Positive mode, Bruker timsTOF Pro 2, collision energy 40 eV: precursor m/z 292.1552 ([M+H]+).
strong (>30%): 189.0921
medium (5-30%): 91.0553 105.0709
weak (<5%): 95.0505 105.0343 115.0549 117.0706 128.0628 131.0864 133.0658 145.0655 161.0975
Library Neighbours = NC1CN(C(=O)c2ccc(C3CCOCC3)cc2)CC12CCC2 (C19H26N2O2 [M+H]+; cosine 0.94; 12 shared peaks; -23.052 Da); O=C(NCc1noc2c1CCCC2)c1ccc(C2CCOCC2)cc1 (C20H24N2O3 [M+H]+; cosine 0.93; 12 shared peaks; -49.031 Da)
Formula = C16H21NO4
Diagnostic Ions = 105.0343 = benzoyl, 91.0553 = benzyl/tropylium
Smiles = CC(CC(=O)O)NC(=O)c1ccc(C2CCOCC2)cc1
Name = 3-{[4-(oxan-4-yl)phenyl]formamido}butanoic acid
